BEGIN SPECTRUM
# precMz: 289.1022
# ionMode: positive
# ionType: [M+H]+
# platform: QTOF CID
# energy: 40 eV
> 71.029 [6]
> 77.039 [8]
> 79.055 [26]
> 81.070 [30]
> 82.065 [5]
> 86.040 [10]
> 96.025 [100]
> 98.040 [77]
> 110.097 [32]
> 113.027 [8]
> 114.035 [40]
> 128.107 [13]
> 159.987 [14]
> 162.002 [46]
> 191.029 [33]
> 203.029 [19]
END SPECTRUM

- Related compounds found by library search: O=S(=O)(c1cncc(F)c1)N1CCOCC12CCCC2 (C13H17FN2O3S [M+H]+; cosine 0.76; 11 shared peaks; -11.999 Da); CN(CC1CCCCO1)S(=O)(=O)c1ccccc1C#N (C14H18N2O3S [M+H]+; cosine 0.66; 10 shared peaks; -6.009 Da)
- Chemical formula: C12H17FN2O3S
- Parent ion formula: C12H18FN2O3S+
- Main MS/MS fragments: 162.002 C5H5FNO2S+; 98.040 C5H5FN+; 96.025 C5H3FN+
- Give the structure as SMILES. CN(CC1(O)CCCC1)S(=O)(=O)c1cncc(F)c1
- Name: 5-fluoro-N-[(1-hydroxycyclopentyl)methyl]-N-methylpyridine-3-sulfonamide
